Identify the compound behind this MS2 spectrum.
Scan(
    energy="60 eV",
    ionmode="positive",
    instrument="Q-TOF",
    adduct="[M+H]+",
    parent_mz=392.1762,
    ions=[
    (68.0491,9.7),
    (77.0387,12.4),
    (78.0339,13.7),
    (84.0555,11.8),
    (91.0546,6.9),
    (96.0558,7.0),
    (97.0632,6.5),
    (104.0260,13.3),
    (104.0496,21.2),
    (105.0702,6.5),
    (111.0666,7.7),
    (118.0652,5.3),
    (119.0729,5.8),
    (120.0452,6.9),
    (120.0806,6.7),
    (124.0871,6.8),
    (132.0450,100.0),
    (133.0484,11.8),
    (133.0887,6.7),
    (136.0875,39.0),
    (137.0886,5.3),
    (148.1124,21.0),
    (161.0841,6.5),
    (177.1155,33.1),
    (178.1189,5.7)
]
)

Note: [M+H]+ assumed; M = 392.1762 - 1.0073 = 391.1689 Da.
Of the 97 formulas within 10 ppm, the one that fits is C18H25N5O3S (+2.8 ppm, RDBE 9).
Going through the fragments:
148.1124 C10H14N+, loss of C8H12N4O3S
136.0875 C7H10N3+, loss of C11H16N2O3S
124.0871 C6H10N3+, loss of C12H16N2O3S
111.0666 C4H7N4+, loss of C14H19NO3S
104.0260 C5H2N3+, loss of C13H24N2O3S
96.0558 C4H6N3+, loss of C14H20N2O3S
84.0555 C3H6N3+, loss of C15H20N2O3S
77.0387 C6H5+, loss of C12H21N5O3S; phenyl
68.0491 C4H6N+, loss of C14H20N4O3S
Fragment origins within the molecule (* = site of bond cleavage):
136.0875 *Cc1nnc(C)n1C1CC1
124.0871 *c1nnc(C)n1C1CC1
111.0666 *NCc1nnc(C)n1*
104.0260 *c1nnc(*)n1C1CC1
With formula C18H25N5O3S, the structure that explains the spectrum is CCN(CC)C(=O)c1ccc(S(=O)(=O)NCc2nnc(C)n2C2CC2)cc1.
